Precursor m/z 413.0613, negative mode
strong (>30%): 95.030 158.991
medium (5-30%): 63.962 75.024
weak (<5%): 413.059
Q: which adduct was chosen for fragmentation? [M-H]-
Possible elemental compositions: C20H15FN2O5S (0.0 ppm), C13H26ClF2O4PS2 (+4.6 ppm), C18H15ClN6O2S (+4.8 ppm); 146 CHNOPSFCl formulas within 5 ppm
Give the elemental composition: C20H15FN2O5S
Best-matching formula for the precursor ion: C20H14FN2O5S-
Assign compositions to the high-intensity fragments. 95.030 C6H4F-; 75.024 C6H3-; 63.962 O2S-
What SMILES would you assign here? COc1ccc(Nc2oc(-c3ccco3)nc2S(=O)(=O)c2ccc(F)cc2)cc1
MS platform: Orbitrap ID-X, MSn scans merged into one pseudo-MS2
Which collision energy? merged NCE 20/30/40/60
